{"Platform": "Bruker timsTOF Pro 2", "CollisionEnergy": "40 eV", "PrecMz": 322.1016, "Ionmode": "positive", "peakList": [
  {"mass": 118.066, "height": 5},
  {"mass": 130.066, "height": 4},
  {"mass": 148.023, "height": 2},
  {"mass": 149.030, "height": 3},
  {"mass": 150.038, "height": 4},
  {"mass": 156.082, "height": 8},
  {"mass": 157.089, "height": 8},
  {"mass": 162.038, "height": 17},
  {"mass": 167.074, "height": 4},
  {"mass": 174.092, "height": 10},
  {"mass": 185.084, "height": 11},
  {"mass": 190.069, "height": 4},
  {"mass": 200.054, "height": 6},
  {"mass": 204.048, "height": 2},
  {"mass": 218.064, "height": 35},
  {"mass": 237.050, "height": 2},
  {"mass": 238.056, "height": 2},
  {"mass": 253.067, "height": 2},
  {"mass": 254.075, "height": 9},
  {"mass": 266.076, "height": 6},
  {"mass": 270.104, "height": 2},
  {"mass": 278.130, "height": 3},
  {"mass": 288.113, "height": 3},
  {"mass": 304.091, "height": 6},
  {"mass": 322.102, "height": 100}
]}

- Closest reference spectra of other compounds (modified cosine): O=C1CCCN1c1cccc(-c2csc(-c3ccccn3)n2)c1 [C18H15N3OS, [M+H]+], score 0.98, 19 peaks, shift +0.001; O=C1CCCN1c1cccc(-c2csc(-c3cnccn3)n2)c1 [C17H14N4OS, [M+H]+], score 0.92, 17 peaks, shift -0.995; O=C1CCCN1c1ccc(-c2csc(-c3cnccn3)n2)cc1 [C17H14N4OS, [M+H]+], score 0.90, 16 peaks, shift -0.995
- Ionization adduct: [M+H]+
- Molecular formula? C18H15N3OS
- Structure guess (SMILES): O=C1CCCN1c1cccc(-c2csc(-c3cccnc3)n2)c1
